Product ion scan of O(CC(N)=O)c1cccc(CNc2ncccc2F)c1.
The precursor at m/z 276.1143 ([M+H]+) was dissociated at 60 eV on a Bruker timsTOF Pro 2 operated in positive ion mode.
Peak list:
77.0389 ... 43 <C6H5+>
79.0545 ... 13 <C6H7+>
91.0547 ... 4 <C7H7+>
96.0242 ... 4 <C5H3FN+>
107.0495 ... 100 <C7H7O+>
125.0509 ... 2 <C6H6FN2+>
Ion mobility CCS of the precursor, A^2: 155.4
